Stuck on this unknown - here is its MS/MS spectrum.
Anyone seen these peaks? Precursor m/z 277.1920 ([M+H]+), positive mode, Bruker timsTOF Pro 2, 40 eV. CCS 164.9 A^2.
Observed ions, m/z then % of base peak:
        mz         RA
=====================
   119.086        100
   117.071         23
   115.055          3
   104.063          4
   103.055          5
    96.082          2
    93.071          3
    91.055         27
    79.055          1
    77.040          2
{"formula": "C16H24N2O2", "smiles": "c1cccc(CN2CCCC(O)(CC(N)=O)C2)c1CC"}
